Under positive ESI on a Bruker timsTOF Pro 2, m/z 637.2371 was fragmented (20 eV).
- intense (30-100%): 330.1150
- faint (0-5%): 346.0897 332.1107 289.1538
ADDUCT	[2M+Na]+
FORMULA	C16H21NO3S
